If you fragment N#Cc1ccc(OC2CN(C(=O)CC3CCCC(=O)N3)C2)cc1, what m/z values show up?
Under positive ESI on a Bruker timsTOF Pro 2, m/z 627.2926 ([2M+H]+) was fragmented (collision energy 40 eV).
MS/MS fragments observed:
[98.0605,12]
[140.0710,4]
[175.0870,6]
[217.0974,18]
[314.1506,100]
CCS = 249.5
